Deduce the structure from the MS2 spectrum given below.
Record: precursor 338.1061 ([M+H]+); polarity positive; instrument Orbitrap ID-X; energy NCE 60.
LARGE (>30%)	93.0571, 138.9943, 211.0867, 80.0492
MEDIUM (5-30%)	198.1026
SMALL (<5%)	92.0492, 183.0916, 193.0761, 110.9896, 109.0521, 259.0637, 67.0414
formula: C19H16ClN3O
smiles: O=C(Nc1cccc(NCc2ccncc2)c1)c1ccccc1Cl
name: 2-chloro-N-{3-[(4-pyridinylmethyl)amino]phenyl}benzamide
